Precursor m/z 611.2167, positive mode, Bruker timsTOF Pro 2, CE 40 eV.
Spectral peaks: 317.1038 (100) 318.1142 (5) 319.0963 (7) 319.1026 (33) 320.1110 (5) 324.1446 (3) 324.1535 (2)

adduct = [2M+Na]+
formula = C15H19ClN2O2
precursor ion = C30H38Cl2N4NaO4+
